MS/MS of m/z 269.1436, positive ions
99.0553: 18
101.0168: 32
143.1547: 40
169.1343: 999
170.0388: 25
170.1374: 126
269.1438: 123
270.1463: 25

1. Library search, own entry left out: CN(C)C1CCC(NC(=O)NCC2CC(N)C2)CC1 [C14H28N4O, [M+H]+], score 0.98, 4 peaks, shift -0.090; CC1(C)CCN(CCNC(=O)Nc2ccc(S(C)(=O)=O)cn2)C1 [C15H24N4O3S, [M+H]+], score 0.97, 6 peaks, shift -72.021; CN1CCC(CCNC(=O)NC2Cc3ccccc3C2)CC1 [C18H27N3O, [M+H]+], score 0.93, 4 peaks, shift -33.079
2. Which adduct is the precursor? [M+H]+
3. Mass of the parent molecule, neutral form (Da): 268.1358
4. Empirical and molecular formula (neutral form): C12H20N4OS
5. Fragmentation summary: 169.1343 C9H17N2O+; 143.1547 C8H19N2+; 101.0168 C3H5N2S+
6. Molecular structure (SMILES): s1ccnc1NC(=O)NCCN1CCCCC1C
7. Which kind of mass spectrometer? Bruker timsTOF Pro 2
8. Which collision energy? 20 eV
9. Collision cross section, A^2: 159.9
